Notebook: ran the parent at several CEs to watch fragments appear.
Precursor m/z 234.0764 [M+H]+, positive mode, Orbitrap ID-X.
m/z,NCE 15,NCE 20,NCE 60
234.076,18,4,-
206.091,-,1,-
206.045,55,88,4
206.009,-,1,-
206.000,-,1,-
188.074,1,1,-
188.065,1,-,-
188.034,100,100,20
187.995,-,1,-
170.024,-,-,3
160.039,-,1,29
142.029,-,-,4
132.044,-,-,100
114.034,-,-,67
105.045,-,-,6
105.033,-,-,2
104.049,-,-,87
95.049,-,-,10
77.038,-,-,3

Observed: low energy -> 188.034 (C10H6NO3+) base peak; high energy -> 132.044 (C8H6NO+) base peak.
Major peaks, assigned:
206.045 C10H8NO4+, 188.034 C10H6NO3+, 160.039 C9H6NO2+, 132.044 C8H6NO+, 114.034 C8H4N+, 104.049 C7H6N+
What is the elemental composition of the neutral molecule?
C12H11NO4
Title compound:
ethyl 2,3-dioxo-1,4-dihydroquinoline-4-carboxylate
Structural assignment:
CCOC(=O)C1C(=O)C(=O)Nc2ccccc21
